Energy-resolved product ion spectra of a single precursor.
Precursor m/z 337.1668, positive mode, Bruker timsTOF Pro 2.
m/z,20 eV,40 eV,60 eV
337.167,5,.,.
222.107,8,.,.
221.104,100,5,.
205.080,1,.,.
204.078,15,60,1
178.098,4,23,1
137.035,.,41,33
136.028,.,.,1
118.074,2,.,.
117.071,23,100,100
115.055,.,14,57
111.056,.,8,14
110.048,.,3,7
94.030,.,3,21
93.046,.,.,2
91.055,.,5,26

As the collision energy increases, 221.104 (C10H13N4O2+) gives way to 117.071 (C9H9+) as the dominant ion.
1. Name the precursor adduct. [M+H]+
2. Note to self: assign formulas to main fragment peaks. 221.104 C10H13N4O2+; 204.078 C10H10N3O2+; 178.098 C9H12N3O+; 137.035 C6H5N2O2+; 117.071 C9H9+; 115.055 C9H7+; 111.056 C5H7N2O+; 94.030 C5H4NO+
3. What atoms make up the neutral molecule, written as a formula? C19H20N4O2
4. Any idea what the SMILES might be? N#CCCCOc1cccnc1NC(=O)NC1CCc2ccccc21
